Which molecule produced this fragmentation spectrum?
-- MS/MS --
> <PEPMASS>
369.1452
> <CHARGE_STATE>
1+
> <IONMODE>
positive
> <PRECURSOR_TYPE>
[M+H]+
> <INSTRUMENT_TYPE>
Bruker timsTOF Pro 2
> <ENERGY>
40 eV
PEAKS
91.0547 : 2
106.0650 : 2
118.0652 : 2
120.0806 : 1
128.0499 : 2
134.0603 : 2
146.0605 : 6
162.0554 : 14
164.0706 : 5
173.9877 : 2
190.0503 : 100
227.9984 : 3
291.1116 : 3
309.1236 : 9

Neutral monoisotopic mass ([M+H]+): 369.1452 - 1.0073 = 368.1379 Da
101 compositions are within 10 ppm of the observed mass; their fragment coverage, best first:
C13H20N8O3S 0.0 ppm, 98%
C13H18ClFN10 -2.5 ppm, 98%
C18H25FN2OS2 -3.6 ppm, 98%
C17H21FN2O6 -1.2 ppm, 97%
C20H20N2O5 +1.9 ppm, 97%
Tie-break: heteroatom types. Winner C20H20N2O5 (+1.9 ppm, RDBE 12); runner-up C13H20N8O3S needs more element kinds.
Breaking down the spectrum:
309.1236 C18H17N2O3+, loss of acetic acid (C2H4O2)
190.0503 C10H8NO3+, loss of C10H13NO2
164.0706 C9H10NO2+, loss of C11H11NO3
162.0554 C9H8NO2+, loss of C11H13NO3
146.0605 C9H8NO+, loss of C11H13NO4
Which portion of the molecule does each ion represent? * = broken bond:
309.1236 *CCc1cccc(NC(=O)c2cccc(N3CCOC3=O)c2)c1
190.0503 *C(=O)c1cccc(N2CCOC2=O)c1
164.0706 *c1cccc(N2CCOC2=O)c1
162.0554 *c1cccc(N2CCOC2=O)c1
Formula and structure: C20H20N2O5; CC(=O)OCCc1cccc(NC(=O)c2cccc(N3CCOC3=O)c2)c1
